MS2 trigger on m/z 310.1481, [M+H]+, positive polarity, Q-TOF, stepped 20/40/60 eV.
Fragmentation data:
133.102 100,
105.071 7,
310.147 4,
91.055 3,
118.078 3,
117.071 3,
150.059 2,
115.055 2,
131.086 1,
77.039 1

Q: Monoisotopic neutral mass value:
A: 309.1399
Q: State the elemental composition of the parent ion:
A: C16H24NO3S+
Q: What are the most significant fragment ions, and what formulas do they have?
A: 133.102 C10H13+, 105.071 C8H9+, 91.055 C7H7+
Q: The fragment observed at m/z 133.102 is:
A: C10H13+
Q: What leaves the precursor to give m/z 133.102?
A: C6H11NO3S
Q: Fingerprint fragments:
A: 91.055 = benzyl/tropylium
Q: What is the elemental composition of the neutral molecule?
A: C16H23NO3S
Q: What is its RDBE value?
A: 6
Q: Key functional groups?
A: amide; sulfone; benzene ring
Q: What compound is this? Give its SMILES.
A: Cc1cc(C)c(CC(=O)NC2CCS(=O)(=O)C2C)c(C)c1
